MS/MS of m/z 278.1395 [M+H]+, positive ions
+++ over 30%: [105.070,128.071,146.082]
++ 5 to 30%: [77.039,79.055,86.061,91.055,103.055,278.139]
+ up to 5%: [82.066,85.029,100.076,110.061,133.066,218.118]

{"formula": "C15H19NO4", "fragments": "146.082 C6H12NO3+; 128.071 C6H10NO2+; 105.070 C8H9+; 103.055 C8H7+; 91.055 C7H7+; 86.061 C4H8NO+; 79.055 C6H7+; 77.039 C6H5+", "name": "2-[4-(3-phenylpropanoyl)morpholin-2-yl]acetic acid", "smiles": "O=C(O)CC1CN(C(=O)CCc2ccccc2)CCO1", "instrument": "Bruker timsTOF Pro 2", "collision_energy": "20/40/60 eV combined", "ccs": "159.8"}
